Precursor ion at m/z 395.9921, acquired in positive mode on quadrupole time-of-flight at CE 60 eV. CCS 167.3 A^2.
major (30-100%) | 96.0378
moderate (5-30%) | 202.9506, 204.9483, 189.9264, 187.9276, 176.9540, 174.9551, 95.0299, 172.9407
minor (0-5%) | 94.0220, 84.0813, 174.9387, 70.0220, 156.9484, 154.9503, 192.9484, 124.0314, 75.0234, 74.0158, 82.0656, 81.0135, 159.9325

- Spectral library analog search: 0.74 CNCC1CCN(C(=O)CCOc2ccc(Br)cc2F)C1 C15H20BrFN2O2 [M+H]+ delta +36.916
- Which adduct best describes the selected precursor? [M+H]+
- State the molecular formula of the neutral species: C13H15BrFNO5S
- Ion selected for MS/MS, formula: C13H16BrFNO5S+
- Label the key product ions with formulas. 202.9506 C7H5BrFO+; 187.9276 C6H2BrFO+; 174.9551 C6H5BrF+; 172.9407 C6H3BrF+; 96.0378 C6H5F+; 95.0299 C6H4F+; 94.0220 C6H3F+; 84.0813 C5H10N+
- The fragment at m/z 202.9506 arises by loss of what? C6H11NO4S
- Chemical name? (2S,5S)-1-(6-bromo-2-fluoro-3-methoxybenzenesulfonyl)-5-methylpyrrolidine-2-carboxylic acid
- What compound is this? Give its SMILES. C1(C)CCC(C(=O)O)N1S(=O)(=O)c1c(Br)ccc(OC)c1F
